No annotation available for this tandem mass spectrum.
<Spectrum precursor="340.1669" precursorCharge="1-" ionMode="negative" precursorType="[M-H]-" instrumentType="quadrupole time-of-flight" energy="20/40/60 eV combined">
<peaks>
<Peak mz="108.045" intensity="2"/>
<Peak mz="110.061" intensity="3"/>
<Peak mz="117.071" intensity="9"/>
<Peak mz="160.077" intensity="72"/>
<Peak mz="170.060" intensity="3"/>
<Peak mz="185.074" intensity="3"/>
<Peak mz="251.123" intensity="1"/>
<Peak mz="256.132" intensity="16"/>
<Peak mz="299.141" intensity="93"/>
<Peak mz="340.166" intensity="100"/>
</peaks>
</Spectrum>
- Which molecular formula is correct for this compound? C19H23N3O3
- Resolved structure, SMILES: Cc1noc(C(NC(=O)c2cccc3c2CCC3)C2CCOCC2)n1
- Compound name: N-[(3-methyl-1,2,4-oxadiazol-5-yl)(oxan-4-yl)methyl]-2,3-dihydro-1H-indene-4-carboxamide
